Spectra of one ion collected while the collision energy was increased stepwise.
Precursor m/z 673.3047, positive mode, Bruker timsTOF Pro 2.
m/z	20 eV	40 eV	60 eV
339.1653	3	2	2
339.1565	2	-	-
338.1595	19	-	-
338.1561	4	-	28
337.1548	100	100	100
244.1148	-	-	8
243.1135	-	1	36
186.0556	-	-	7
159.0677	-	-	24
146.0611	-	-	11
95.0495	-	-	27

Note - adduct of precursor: [2M+H]+
Composition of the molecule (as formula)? C20H20N2O3
2D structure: Cc1ccc(CN(C(=O)Cn2ccc(=O)c3ccccc32)C2CC2)o1
